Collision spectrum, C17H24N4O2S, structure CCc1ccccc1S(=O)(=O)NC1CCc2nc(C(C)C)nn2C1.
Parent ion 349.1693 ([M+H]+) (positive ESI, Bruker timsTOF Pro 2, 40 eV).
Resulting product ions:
**intense (over 30%)** 105.0708 [C8H9+],125.0956,138.1036 [C7H12N3+],152.1187 [C8H14N3+],164.1193 [C9H14N3+],349.1704 [C17H25N4O2S+]
**moderate (5 to 30%)** 165.1182,180.1379
